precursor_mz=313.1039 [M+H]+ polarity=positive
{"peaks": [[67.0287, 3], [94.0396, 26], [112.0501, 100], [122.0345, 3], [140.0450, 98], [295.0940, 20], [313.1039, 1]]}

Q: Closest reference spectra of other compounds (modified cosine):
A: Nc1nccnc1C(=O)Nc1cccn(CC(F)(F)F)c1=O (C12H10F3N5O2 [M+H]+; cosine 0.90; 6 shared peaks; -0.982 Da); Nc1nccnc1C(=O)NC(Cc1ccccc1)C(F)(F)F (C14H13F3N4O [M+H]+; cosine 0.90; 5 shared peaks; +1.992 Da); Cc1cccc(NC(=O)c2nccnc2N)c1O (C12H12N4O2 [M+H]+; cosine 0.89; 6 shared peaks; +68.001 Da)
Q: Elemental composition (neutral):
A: C14H12N6O3
Q: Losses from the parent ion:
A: H2O (water) to 295.0940
Q: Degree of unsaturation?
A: 12
Q: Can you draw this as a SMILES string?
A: Nc1nccnc1C(=O)Nc1cccc(N2C(=O)CNC2=O)c1
Q: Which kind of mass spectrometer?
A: Orbitrap ID-X
Q: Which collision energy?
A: 30% (normalized)
